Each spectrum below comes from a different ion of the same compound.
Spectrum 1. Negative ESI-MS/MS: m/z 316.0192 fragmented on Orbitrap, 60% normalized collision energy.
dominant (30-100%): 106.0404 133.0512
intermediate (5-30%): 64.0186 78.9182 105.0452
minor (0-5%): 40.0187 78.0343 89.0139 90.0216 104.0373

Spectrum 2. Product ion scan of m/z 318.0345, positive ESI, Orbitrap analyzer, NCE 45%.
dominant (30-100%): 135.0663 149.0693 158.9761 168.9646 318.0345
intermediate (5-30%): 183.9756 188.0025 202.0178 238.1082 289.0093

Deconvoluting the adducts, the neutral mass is 317.0265 from 316.0192 as [M-H]-, 317.0272 from 318.0345 as [M+H]+.
Molecular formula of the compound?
C13H12BrN5
Determine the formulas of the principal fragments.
from the [M+H]+ precursor, 238.1082 C13H12N5+; 183.9756 C7H7BrN+; 168.9646 C7H6Br+; 149.0693 C6H7N5+; 135.0663 C6H7N4+
Proposed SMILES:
Cc1nnc2ccc(NCc3ccc(Br)cc3)nn12
